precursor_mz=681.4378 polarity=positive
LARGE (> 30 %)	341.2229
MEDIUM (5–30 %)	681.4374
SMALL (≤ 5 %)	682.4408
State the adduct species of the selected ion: [2M+H]+. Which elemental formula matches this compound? C21H28N2O2. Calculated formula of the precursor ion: C42H57N4O4+. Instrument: Bruker timsTOF Pro 2. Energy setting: 20 eV. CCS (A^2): 257.8.
